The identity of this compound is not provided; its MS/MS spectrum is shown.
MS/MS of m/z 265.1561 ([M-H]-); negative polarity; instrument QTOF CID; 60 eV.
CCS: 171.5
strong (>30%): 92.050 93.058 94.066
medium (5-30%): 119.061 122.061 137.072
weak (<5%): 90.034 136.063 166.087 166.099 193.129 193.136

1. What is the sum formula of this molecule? C14H22N2O3
2. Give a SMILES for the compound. CCOC(=O)c1c(C)[nH]c(C(=O)NC(C)(C)C)c1C
